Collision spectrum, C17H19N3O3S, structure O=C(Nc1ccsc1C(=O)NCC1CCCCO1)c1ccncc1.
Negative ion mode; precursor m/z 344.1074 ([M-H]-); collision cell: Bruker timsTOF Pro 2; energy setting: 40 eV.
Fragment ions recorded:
78.0360/11 = C5H4N-; 123.9871/41 = C5H2NOS-; 174.0257/2 = C9H6N2S-; 175.0339/100 = C9H7N2S-; 176.0179/37 = C9H6NOS-; 201.0130/37 = C10H5N2OS-; 203.0283/40 = C10H7N2OS-
CCS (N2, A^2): 181.7
